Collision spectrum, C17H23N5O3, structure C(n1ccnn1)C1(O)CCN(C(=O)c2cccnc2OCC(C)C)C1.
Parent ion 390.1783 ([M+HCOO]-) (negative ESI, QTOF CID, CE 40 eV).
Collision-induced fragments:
intense (30-100%): 68.025,133.040,187.051. moderate (5-30%): 111.057,159.053,159.057. faint (0-5%): 303.105.
